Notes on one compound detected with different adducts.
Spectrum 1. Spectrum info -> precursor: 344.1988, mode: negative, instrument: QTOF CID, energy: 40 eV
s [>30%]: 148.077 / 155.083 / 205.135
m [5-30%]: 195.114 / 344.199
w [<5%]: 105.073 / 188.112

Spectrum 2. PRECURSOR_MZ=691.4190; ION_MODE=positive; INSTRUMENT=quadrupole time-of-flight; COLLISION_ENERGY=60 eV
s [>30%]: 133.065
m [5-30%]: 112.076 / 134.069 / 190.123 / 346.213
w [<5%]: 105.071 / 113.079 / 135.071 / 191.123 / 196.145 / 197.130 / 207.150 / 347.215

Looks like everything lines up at 345.2061 from 344.1988 as [M-H]-; 345.2059 from 691.4190 as [2M+H]+ neutral.
Formula	C19H27N3O3
Fragments	from the [M-H]- precursor, 205.135 C12H17N2O-; 195.114 C10H15N2O2-; 155.083 C7H11N2O2-; 148.077 C9H10NO-
Smiles	CCc1ccc(C(=O)NC(C)CNC(=O)C2CCCC(=O)N2C)cc1
